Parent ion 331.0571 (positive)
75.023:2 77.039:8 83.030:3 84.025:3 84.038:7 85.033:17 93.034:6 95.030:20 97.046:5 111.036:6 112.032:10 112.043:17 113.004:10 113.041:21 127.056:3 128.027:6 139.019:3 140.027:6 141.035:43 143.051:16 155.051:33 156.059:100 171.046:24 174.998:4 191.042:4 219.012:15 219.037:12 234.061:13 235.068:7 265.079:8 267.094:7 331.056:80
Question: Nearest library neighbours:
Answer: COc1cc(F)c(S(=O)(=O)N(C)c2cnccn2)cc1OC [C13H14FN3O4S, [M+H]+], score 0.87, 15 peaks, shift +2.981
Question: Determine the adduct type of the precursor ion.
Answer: [M+H]+
Question: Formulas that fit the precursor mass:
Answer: C13H12F2N2O4S (+3.8 ppm), C10H12Cl2N8O (-3.9 ppm), C14H5F3N6O (+6.5 ppm), C15H13ClF2O4 (+8.4 ppm); 108 CHNOPSFCl formulas within 10 ppm
Question: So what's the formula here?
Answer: C13H12F2N2O4S
Question: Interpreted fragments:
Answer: 219.012 C8H8FO4S+, 156.059 C8H9FO2+, 155.051 C8H8FO2+, 143.051 C7H8FO2+, 141.035 C7H6FO2+, 140.027 C7H5FO2+, 112.032 C6H5FO+, 111.036 C5H4FN2+
Question: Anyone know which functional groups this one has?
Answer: methoxy; sulfonamide; benzene ring; pyridine; aryl fluoride
Question: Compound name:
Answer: 2-fluoro-N-(5-fluoropyridin-2-yl)-4,5-dimethoxybenzene-1-sulfonamide
Question: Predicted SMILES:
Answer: COc1cc(F)c(S(=O)(=O)Nc2ccc(F)cn2)cc1OC
Question: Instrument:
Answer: Bruker timsTOF Pro 2
Question: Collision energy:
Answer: stepped 20/40/60 eV
Question: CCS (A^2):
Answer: 170.2
